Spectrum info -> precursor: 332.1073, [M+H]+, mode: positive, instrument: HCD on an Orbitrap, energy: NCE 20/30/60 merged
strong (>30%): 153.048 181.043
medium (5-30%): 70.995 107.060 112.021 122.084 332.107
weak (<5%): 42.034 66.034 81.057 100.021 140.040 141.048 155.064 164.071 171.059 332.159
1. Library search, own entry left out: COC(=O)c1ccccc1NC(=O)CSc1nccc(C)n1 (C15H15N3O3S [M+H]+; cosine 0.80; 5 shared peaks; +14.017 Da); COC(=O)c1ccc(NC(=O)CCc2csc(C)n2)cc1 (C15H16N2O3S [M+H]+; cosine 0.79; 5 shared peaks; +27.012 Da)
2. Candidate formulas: C13H18FN3O4S (-0.5 ppm), C12H16F2N5O2P (-2.9 ppm), C16H17N3O3S (+2.9 ppm); 32 CHNOPSFCl formulas within 5 ppm
3. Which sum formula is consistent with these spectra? C16H17N3O3S
4. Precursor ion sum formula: C16H18N3O3S+
5. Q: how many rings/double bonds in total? 10
6. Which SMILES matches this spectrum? COC(=O)c1cccc(NC(=O)CSc2cc(C)nc(C)n2)c1
